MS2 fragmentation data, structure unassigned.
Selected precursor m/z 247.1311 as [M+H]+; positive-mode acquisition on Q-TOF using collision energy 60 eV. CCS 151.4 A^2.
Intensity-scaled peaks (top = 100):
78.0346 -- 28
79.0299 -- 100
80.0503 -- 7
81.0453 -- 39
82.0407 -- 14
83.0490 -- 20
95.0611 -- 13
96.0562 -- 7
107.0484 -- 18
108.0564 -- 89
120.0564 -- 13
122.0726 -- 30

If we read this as [M+H]+, the neutral should be 247.1311 - 1.0073 = 246.1238 Da.
13 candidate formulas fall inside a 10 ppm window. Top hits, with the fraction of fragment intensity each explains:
C8H15FN6O2 -0.9 ppm, 100%
C9H19N4O2P -3.0 ppm, 97%
C11H14N6O +3.7 ppm, 100%
C8H18N6OS -10.0 ppm, 97%
Tie-break: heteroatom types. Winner C11H14N6O (+3.7 ppm, RDBE 8); runner-up C8H15FN6O2 needs more element kinds.
Proposed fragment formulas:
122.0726 C6H8N3+, loss of C5H7N3O
120.0564 C6H6N3+, loss of C5H9N3O
108.0564 C5H6N3+, loss of C6H9N3O
83.0490 C5H7O+, loss of C6H8N6
82.0407 C3H4N3+, loss of C8H11N3O
81.0453 C4H5N2+, loss of C7H10N4O
80.0503 C5H6N+, loss of C6H9N5O
79.0299 C4H3N2+, loss of C7H12N4O
78.0346 C5H4N+, loss of C6H11N5O
Substructures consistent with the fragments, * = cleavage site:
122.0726 *C(*)CNc1cnccn1
120.0564 *C(*)CNc1cnccn1
108.0564 *CNc1cnccn1
83.0490 *CC1CCOC1*
It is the C11H14N6O compound drawn as c1cnc(NCC2CCOC2c2ncn[nH]2)cn1.
